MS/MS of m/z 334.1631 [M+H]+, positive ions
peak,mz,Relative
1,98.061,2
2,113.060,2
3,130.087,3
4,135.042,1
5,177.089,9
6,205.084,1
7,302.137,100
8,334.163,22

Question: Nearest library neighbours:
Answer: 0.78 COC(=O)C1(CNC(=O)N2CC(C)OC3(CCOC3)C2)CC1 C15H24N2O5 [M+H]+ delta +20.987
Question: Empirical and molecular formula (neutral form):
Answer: C16H22F3NO3
Question: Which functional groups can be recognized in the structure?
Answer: ester; amide; methoxy; trifluoromethyl
Question: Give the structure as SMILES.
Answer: O=C(OC)C1(CNC(=O)C2C3CCC(CC3)C2C(F)(F)F)CC1
Question: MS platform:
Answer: Bruker timsTOF Pro 2
Question: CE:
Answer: 20 eV
Question: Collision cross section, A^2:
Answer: 173.3
